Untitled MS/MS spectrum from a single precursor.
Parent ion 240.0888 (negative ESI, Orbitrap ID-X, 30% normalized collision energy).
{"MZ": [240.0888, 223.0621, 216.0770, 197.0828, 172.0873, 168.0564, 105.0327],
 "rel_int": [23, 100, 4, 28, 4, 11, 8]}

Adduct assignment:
[M-H]-
In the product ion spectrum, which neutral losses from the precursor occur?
H3N (ammonia) to 223.0621
What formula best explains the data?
C12H11N5O
Assigned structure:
Nc1nc(=O)c2[nH]cc(Cc3cccnc3)c2[nH]1
